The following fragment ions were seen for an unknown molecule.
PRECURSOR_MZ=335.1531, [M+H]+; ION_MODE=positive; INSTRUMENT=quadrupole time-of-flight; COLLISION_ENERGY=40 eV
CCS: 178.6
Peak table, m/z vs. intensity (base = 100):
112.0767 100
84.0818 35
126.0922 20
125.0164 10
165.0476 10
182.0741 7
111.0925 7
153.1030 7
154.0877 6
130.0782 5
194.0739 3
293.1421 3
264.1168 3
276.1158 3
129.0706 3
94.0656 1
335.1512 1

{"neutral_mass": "334.1448", "fragments": "165.0476 C10H10Cl+, 126.0922 C7H12NO+, 125.0164 C7H6Cl+, 112.0767 C6H10NO+, 84.0818 C5H10N+", "diagnostic_ions": "125.0164 = chlorobenzyl, 84.0818 = tetrahydropyridinium (piperidine type)", "formula": "C18H23ClN2O2", "smiles": "CC(=O)N1CCCC(C(=O)N2CC(Cc3ccccc3Cl)C2)C1"}
